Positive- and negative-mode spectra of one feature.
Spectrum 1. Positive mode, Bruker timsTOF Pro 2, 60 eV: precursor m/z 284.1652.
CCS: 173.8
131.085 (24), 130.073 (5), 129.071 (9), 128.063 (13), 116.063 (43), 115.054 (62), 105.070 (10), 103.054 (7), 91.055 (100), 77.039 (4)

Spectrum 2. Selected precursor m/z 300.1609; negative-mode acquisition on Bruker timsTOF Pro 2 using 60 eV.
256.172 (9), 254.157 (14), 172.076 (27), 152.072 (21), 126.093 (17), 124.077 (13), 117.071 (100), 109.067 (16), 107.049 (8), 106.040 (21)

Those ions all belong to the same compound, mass 301.1685 from 284.1652 as [M+H-H2O]+; 301.1682 from 300.1609 as [M-H]-.
1. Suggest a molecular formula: C18H23NO3
2. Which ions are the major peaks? from the [M-H]- precursor, 172.076 C11H10NO-; 152.072 C8H10NO2-; 126.093 C7H12NO-; 117.071 C9H9-; 109.067 C7H9O-
3. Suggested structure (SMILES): O=C(O)C1CCCC(C(=O)NCc2ccc(C3CC3)cc2)C1
